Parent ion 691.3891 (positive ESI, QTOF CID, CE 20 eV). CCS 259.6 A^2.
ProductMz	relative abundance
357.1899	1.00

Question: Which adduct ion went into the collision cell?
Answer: [2M+Na]+
Question: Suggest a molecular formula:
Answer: C17H26N4O3
Question: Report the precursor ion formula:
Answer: C34H52N8NaO6+
Question: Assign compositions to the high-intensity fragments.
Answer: 357.1899 C17H26N4NaO3+
